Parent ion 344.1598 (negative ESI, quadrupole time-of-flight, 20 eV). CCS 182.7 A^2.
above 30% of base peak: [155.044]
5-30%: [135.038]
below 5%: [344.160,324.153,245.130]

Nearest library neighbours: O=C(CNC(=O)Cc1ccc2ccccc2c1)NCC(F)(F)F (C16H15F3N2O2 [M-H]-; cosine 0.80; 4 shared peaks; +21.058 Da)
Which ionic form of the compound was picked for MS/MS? [M-H]-
Q: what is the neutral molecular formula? C16H22F3N3O2
Which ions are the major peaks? 324.153 C16H20F2N3O2-, 245.130 C14H17N2O2-, 155.044 C4H6F3N2O-, 135.038 C4H5F2N2O-
What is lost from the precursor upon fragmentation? FH (hydrogen fluoride) to 324.153
Detected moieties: amide; urea; benzene ring; trifluoromethyl
Assigned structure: C(NC(=O)NCC(C)(C)c1cccc(C)c1)C(=O)NCC(F)(F)F
State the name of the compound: 2-({[2-methyl-2-(3-methylphenyl)propyl]carbamoyl}amino)-N-(2,2,2-trifluoroethyl)acetamide
